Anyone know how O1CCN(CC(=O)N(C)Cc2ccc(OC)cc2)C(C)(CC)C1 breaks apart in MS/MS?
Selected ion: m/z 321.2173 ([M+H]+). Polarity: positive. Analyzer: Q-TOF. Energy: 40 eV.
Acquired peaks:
121.0654 / 100 "C8H9O+"; 142.1234 / 10 "C8H16NO+"; 130.0653 / 5 "C9H8N+"; 77.0389 / 3 "C6H5+"; 91.0548 / 2 "C7H7+"
